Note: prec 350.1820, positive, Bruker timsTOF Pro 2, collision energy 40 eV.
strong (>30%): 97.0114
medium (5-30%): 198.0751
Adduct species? [M+H]+
Mass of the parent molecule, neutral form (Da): 349.1736
Elemental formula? C17H24FN5S
Structural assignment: CN(Cc1nc(C2CC2)n[nH]1)CC1CC(F)CN1Cc1cccs1
